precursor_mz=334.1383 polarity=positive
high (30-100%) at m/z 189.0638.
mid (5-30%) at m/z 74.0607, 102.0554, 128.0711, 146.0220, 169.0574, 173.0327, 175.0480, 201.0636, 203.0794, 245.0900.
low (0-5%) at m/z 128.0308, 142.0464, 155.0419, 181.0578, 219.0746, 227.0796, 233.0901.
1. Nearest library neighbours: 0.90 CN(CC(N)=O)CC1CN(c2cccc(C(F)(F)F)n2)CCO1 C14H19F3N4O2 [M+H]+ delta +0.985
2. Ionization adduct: [M+H]+
3. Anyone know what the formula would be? C14H18F3N3O3
4. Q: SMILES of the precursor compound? CN(CC(=O)O)CC1CN(c2cccc(C(F)(F)F)n2)CCO1
5. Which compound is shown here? 2-[methyl({4-[6-(trifluoromethyl)pyridin-2-yl]morpholin-2-yl}methyl)amino]acetic acid
6. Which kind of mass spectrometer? Bruker timsTOF Pro 2
7. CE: 40 eV
8. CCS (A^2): 162.5
